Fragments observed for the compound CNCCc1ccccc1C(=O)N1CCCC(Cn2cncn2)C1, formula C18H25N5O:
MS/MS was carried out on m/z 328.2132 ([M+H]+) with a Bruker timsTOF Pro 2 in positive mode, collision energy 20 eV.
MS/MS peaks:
98.097/0.09 C6H12N+ | 162.092/0.51 C10H12NO+ | 167.129/1.00 C8H15N4+ | 297.171/0.40 C17H21N4O+ | 328.214/0.99 C18H26N5O+
CCS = 172.6
